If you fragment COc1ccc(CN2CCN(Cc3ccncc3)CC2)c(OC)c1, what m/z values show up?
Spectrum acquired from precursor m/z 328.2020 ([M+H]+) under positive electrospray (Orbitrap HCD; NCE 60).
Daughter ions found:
m_z 91.0540 | abundance 26
m_z 95.0489 | abundance 6
m_z 105.0446 | abundance 3
m_z 106.0412 | abundance 2
m_z 121.0647 | abundance 100
m_z 139.0753 | abundance 23
m_z 149.0710 | abundance 6
m_z 151.0753 | abundance 86
